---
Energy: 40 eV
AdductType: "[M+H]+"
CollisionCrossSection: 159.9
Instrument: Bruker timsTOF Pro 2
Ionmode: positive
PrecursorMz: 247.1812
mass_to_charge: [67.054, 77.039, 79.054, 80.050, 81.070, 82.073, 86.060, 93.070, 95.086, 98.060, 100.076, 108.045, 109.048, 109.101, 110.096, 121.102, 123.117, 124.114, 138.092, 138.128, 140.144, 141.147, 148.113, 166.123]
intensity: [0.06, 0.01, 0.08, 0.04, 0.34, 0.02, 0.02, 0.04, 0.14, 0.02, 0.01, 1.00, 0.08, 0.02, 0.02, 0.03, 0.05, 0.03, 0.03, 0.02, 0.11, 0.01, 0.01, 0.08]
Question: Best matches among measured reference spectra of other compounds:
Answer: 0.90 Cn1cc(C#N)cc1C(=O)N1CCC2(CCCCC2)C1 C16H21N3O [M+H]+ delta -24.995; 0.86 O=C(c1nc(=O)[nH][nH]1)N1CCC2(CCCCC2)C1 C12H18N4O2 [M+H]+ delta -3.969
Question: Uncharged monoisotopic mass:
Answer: 246.1732
Question: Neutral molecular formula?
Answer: C15H22N2O
Question: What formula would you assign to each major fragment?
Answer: 108.045 C6H6NO+; 95.086 C7H11+; 81.070 C6H9+
Question: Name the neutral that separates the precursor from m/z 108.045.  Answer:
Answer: C9H17N
Question: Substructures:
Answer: amide, piperidine
Question: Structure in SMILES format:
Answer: N1(C(=O)c2cc[nH]c2C)CCC2(CCCC2)CC1
